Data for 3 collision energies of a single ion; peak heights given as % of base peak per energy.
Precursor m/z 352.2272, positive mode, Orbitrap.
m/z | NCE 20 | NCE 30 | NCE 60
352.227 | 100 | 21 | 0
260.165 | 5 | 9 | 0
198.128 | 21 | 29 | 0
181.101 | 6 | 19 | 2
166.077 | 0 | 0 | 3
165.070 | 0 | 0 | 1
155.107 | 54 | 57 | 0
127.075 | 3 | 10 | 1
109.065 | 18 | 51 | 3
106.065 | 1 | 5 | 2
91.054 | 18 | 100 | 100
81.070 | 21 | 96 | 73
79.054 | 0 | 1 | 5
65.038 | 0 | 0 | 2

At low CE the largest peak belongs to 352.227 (C23H30NO2+); by high CE, 91.054 (C7H7+) is largest.
Question: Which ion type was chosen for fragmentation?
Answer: [M+H]+
Question: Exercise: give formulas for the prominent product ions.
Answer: 198.128 C14H16N+; 181.101 C14H13+; 155.107 C9H15O2+; 109.065 C7H9O+; 91.054 C7H7+; 81.070 C6H9+
Question: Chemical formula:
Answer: C23H29NO2
Question: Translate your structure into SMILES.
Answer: CCOC(=O)C1CCC(N(Cc2ccccc2)Cc2ccccc2)CC1
Question: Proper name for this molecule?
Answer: ethyl 4-(dibenzylamino)cyclohexanecarboxylate
